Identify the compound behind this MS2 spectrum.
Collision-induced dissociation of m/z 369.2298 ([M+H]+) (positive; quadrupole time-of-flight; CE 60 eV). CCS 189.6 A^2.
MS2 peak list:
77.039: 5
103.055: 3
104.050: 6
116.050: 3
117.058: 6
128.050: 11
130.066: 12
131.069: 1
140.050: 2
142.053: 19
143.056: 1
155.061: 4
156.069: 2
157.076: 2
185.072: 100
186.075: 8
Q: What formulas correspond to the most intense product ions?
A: 185.072 C11H9N2O+; 142.053 C9H6N2+; 130.066 C9H8N+
Q: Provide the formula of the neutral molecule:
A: C21H28N4O2
Q: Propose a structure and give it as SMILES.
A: Cc1cn(-c2ccccc2)nc1C(=O)N1CCC(C2CC(N)CCO2)CC1
Q: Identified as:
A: 2-[1-(4-methyl-1-phenyl-1H-pyrazole-3-carbonyl)piperidin-4-yl]oxan-4-amine
